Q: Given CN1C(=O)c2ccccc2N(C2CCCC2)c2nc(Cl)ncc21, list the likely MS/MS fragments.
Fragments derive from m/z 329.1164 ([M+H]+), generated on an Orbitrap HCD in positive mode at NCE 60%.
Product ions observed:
ABUNDANT [above 30% of base peak]: 173.071 [C10H9N2O+]; 198.066 [C11H8N3O+]; 200.082 [C11H10N3O+]; 218.048 [C11H9ClN3+]; 225.077 [C12H9N4O+]; 232.028 [C11H7ClN3O+]; 233.035 [C11H8ClN3O+]; 234.043 [C11H9ClN3O+]; 261.054 [C12H10ClN4O+]. LESS ABUNDANT [5-30%]: 120.044 [C7H6NO+]; 142.017 [C5H5ClN3+]; 157.040 [C9H5N2O+]; 171.056 [C10H7N2O+]; 182.071 [C11H8N3+]; 246.031 [C11H7ClN4O+].
